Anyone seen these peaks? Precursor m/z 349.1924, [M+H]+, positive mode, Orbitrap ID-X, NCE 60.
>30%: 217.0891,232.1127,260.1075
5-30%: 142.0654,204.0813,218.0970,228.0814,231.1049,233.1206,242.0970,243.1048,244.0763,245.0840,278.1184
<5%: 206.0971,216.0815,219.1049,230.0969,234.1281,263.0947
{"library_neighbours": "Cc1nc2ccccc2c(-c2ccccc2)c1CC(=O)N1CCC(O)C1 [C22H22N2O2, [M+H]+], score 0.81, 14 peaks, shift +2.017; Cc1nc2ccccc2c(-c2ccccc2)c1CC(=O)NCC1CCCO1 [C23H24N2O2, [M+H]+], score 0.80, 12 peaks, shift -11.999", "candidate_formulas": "C10H27F2N6O3P (+0.3 ppm), C14H26ClFN6O (+3.0 ppm), C22H24N2O2 (+3.9 ppm), C14H25F5N2O2 (+4.3 ppm); 22 CHNOPSFCl formulas within 5 ppm", "formula": "C22H24N2O2", "precursor_ion": "C22H25N2O2+", "fragments": "260.1075 C18H14NO+, 245.0840 C17H11NO+, 243.1048 C18H13N+, 242.0970 C18H12N+, 232.1127 C17H14N+, 228.0814 C17H10N+, 218.0970 C16H12N+, 217.0891 C16H11N+", "class": "Styrenes", "groups": "carboxylic acid, tertiary amine, benzene ring, pyridine, pyrrolidine", "smiles": "Cc1ccc(C(=CCN2CCCC2)c2cccc(C=CC(=O)O)n2)cc1", "name": "Acrivastine"}
